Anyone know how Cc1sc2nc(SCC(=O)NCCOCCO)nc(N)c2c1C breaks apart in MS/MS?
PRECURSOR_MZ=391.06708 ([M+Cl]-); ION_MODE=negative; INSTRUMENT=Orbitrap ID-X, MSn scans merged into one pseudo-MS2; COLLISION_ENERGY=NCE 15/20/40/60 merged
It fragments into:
| m/z | I(rel) |
| :-: | :-: |
| 67.02981 | 20 |
| 72.97495 | 29 |
| 124.02209 | 24 |
| 176.02797 | 24 |
| 219.06994 | 100 |
| 224.03103 | 18 |
| 281.10611 | 61 |
| 355.08852 | 57 |
